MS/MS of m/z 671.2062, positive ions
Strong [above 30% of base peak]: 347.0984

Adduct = [2M+Na]+
Formula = C16H15F3N2O2
Precursor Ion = C32H30F6N4NaO4+
Instrument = Bruker timsTOF Pro 2
Collision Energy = 20/40/60 eV combined
Ccs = 246.8
